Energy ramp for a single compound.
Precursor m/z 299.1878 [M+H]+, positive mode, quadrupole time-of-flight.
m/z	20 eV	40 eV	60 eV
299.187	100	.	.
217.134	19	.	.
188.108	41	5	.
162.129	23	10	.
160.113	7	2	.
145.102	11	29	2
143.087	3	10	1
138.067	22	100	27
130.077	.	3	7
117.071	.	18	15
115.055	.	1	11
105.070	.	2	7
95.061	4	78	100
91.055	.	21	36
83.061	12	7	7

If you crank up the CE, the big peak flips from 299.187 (C17H23N4O+) to 95.061 (C5H7N2+).
Fragments: 217.134 C13H17N2O+, 188.108 C12H14NO+, 162.129 C11H16N+, 145.102 C11H13+, 138.067 C6H8N3O+, 117.071 C9H9+, 115.055 C9H7+, 95.061 C5H7N2+
Formula: C17H22N4O
Name: 3-benzyl-N-[(1-methyl-1H-pyrazol-5-yl)methyl]pyrrolidine-1-carboxamide
Smiles: Cn1nccc1CNC(=O)N1CCC(Cc2ccccc2)C1
